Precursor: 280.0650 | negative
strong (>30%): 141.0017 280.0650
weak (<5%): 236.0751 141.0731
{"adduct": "[M-H]-", "formula": "C13H15NO4S", "smiles": "O=C(O)C1C2CCC(C2)N1S(=O)(=O)c1ccccc1", "instrument": "Bruker timsTOF Pro 2", "collision_energy": "20 eV", "ccs": "161.5"}
